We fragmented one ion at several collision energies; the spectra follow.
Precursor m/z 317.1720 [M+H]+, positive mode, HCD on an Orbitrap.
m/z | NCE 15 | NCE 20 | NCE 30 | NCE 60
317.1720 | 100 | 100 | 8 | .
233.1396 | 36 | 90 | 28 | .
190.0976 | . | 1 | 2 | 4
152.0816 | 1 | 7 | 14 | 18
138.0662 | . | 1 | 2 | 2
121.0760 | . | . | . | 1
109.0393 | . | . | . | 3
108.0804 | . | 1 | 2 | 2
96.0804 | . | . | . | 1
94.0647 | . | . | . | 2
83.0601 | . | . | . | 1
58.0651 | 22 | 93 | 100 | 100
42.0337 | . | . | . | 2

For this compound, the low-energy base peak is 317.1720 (C15H21N6O2+) and the high-energy base peak is 58.0651 (C3H8N+).
- What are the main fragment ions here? 233.1396 C12H17N4O+; 152.0816 C7H10N3O+; 58.0651 C3H8N+
- Composition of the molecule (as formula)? C15H20N6O2
- Identify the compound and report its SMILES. COc1ccnc(N2CC3CN(Cc4nc(C)no4)CC3C2)n1
